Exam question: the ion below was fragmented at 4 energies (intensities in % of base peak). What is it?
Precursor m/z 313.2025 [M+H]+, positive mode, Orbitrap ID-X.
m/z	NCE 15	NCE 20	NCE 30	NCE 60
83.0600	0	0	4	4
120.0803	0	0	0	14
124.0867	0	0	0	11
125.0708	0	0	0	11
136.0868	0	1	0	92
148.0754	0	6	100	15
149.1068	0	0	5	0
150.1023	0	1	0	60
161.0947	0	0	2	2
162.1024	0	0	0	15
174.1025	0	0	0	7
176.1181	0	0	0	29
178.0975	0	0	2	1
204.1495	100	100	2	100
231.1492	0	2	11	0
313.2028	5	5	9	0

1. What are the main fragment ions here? 204.1495 C12H18N3+, 176.1181 C10H14N3+, 162.1024 C9H12N3+, 150.1023 C8H12N3+, 148.0754 C9H10NO+, 136.0868 C7H10N3+, 124.0867 C6H10N3+, 120.0803 C8H10N+
2. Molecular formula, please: C18H24N4O
3. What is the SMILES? Cc1cc(C)nc(N2CCC(COc3ncccc3C)CC2)n1
